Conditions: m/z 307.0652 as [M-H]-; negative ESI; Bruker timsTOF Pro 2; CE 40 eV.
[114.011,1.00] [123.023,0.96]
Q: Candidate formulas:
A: C9H15F3O8 (+1.9 ppm), C10H17ClN4O3S (+4.8 ppm), C7H12F4N4O5 (-6.2 ppm); 68 CHNOPSFCl formulas within 10 ppm
Q: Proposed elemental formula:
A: C10H17ClN4O3S
Q: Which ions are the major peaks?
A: 123.023 C2H7N2O2S-; 114.011 C5H5ClN-
Q: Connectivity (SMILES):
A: CN(C)S(=O)(=O)NCCNC(=O)c1cc(Cl)cn1C
